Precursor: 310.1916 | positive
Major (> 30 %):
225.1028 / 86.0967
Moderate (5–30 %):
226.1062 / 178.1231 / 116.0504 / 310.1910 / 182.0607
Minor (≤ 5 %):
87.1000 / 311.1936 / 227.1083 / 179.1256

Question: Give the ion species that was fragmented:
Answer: [M+H]+
Question: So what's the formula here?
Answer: C19H23N3O
Question: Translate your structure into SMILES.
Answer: N#Cc1cccc(CNCC(c2ccco2)N2CCCCC2)c1
Question: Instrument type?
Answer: Bruker timsTOF Pro 2
Question: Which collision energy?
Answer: 20 eV
Question: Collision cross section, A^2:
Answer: 172.2
